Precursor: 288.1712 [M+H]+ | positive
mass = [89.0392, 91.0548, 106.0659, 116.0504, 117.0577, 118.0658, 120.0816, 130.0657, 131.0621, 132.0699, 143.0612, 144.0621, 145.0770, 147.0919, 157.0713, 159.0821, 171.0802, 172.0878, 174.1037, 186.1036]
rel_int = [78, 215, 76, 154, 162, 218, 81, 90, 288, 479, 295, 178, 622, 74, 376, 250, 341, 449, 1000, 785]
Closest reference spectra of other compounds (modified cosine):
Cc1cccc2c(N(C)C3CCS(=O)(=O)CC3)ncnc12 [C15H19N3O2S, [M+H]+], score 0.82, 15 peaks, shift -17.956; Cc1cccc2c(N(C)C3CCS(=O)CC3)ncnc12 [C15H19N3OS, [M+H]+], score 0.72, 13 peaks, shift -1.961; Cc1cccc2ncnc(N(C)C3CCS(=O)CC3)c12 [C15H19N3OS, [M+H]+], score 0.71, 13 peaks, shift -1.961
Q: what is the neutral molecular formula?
C16H21N3O2
m/z 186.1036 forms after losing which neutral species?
C5H10O2
What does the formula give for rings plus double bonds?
8
What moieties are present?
alcohol, benzene ring, pyrimidine
What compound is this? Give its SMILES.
c1cc2ncnc(N(C)CC3(O)CCOCC3)c2cc1C
What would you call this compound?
4-{[methyl(6-methylquinazolin-4-yl)amino]methyl}oxan-4-ol
Instrument:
Bruker timsTOF Pro 2
Collision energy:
60 eV
Collision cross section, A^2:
169.2
